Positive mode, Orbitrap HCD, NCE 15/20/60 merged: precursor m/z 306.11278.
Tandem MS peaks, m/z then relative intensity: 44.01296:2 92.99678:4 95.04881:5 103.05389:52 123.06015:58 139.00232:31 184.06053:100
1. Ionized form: [M+H]+
2. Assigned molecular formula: C16H16FNO4
3. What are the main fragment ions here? 184.06053 C8H10NO4+, 139.00232 C6H3O4+, 123.06015 C8H8F+, 103.05389 C8H7+, 92.99678 C5HO2+
4. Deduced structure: C(C)N(C(=O)c1cc(C(=O)O)co1)C(C)c1ccc(F)cc1
